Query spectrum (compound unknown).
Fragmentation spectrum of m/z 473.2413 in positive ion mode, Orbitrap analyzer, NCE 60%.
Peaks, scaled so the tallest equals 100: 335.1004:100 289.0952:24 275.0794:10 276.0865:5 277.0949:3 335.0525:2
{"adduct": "[M]+", "formula": "C27H32F3N2O2+", "smiles": "CC1CCC(C(C)C)C(OC(=O)Cn2c(-c3cccc(C(F)(F)F)c3)[n+](C)c3ccccc32)C1"}
